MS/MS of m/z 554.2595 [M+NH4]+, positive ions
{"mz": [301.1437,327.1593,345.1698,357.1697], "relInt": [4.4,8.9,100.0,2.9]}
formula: C27H36O11
rdbe: 10
name: [2-(3,4-Dimethoxyphenyl)-5-(3-hydroxypropyl)-7-methoxy-2,3-dihydro-1-benzofuran-3-yl]methyl hexopyranoside
smiles: COc1ccc(C2Oc3c(OC)cc(CCCO)cc3C2COC2OC(CO)C(O)C(O)C2O)cc1OC
instrument: Orbitrap ID-X
collision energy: NCE 20
